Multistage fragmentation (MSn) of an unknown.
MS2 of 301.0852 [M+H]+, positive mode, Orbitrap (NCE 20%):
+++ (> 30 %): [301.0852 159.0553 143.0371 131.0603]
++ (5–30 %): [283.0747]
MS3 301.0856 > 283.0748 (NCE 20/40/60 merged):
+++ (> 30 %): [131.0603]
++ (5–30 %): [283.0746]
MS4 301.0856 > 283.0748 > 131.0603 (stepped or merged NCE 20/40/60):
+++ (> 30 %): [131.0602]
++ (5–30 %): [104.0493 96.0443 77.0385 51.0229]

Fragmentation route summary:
C15H14ClN4O+ -(H2O)-> C15H12ClN4+ -(C7H5ClN2)-> C8H7N2+
{"formula": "C15H13ClN4O", "smiles": "O=C(Cc1c[nH]c2ncccc12)NCc1cc(Cl)ccn1"}
